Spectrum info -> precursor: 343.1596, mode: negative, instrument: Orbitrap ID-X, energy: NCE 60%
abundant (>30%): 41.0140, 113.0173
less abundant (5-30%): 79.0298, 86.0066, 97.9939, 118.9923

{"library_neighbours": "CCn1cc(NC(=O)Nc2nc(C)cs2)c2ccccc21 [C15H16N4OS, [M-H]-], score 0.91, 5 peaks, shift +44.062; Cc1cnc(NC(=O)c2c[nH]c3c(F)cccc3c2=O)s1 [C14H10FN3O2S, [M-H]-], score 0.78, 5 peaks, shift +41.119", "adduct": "[M-H]-", "formula": "C18H24N4OS", "fragments": "113.0173 C4H5N2S-; 97.9939 C3H2N2S-; 86.0066 C3H4NS-; 79.0298 C4H3N2-; 41.0140 CHN2-", "smiles": "Cc1cnc(NC(=O)NC2CCN(CCc3ccccc3)CC2)s1"}
